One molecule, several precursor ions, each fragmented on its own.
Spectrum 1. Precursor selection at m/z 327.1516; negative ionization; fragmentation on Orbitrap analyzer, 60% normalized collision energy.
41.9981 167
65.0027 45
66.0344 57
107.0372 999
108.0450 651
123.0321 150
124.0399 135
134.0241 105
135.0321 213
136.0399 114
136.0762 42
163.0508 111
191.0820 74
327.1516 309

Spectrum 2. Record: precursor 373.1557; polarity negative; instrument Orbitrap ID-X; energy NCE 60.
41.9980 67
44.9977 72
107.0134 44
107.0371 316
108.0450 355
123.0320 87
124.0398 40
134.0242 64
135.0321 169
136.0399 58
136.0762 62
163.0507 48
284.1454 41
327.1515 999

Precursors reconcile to 328.1589 from 327.1516 as [M-H]-; 328.1575 from 373.1557 as [M+HCOO]-.
Formula: C19H21FN2O2
Fragments: from the [M+HCOO]- precursor, 327.1515 C19H20FN2O2-; 135.0321 C7H5NO2-; 123.0320 C6H5NO2-; 108.0450 C6H6NO-; 107.0371 C6H5NO-
Smiles: Fc1ccc(C2CCCN(C(=O)c3c[nH]c(=O)cc3C)CC2)cc1
